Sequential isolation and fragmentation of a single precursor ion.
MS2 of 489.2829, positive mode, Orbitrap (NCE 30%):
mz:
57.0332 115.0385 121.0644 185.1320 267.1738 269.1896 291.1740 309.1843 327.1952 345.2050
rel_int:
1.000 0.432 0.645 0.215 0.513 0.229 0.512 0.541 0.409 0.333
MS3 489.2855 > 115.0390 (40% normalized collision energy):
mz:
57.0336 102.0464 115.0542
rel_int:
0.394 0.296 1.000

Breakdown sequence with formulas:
C28H41O7+ -(C23H34O4)-> C5H7O3+
Adduct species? [M+H]+. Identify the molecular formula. C28H40O7. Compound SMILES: CCCC(=O)OC1(C(=O)COC(=O)CC)CCC2C3CCC4=CC(=O)CCC4(C)C3C(O)CC21C. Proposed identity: Hydrocortisone buteprate.
